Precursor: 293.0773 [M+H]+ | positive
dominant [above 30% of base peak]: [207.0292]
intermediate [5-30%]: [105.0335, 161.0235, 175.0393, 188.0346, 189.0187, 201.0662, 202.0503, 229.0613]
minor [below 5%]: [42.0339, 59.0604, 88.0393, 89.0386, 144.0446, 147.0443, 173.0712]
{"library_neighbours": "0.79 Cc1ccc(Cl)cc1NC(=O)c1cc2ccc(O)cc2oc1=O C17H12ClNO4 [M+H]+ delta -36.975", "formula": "C13H12N2O6", "fragments": "229.0613 C12H9N2O3+; 189.0187 C10H5O4+; 188.0346 C10H6NO3+; 175.0393 C10H7O3+; 161.0235 C9H5O3+", "groups": "carboxylic acid, amide, phenol, primary amine, benzene ring", "name": "HADA", "smiles": "NC(CNC(=O)c1cc2ccc(O)cc2oc1=O)C(=O)O", "instrument": "Orbitrap ID-X", "collision_energy": "60% (normalized)"}
